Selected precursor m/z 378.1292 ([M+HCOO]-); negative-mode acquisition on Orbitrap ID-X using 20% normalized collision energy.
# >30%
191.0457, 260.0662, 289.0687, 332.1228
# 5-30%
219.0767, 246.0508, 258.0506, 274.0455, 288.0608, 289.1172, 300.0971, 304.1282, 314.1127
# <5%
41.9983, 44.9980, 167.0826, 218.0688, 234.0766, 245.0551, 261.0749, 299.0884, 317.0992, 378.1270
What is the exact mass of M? 333.1325. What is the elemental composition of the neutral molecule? C16H19N3O5. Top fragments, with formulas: 332.1228 C16H18N3O5-, 314.1127 C16H16N3O4-, 289.0687 C13H11N3O5-, 288.0608 C13H10N3O5-, 274.0455 C12H8N3O5-, 260.0662 C12H10N3O4-, 258.0506 C12H8N3O4-, 191.0457 C9H7N2O3-. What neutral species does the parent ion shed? CH2O2 (formic acid from the adduct) to 332.1228. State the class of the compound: Diazines / Pyrimidines and pyrimidine derivatives. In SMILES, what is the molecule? COC1=Cc2c(nc3n(c2=O)C(C)C(=O)NC3(O)C(C)C)OC=C1.
